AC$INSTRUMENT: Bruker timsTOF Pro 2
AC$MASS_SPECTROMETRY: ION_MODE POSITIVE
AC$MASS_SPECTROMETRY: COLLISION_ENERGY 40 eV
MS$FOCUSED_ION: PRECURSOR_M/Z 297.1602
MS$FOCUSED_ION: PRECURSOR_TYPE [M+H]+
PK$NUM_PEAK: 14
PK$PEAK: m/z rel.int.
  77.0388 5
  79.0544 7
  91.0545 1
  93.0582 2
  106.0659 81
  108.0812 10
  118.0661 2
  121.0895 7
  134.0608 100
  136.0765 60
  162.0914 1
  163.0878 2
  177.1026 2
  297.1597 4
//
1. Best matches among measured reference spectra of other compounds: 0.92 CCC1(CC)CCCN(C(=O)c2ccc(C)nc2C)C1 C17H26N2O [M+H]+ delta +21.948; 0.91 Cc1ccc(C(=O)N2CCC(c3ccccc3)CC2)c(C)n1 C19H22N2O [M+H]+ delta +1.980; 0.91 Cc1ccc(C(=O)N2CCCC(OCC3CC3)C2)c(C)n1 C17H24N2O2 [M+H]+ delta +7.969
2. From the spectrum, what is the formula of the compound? C18H20N2O2
3. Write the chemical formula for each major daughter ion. 136.0765 C8H10NO+; 134.0608 C8H8NO+; 108.0812 C7H10N+; 106.0659 C7H8N+; 79.0544 C6H7+
4. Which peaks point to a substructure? 77.0388 = phenyl
5. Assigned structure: Cc1ccc(C(=O)N2CCOCC2c2ccccc2)c(C)n1
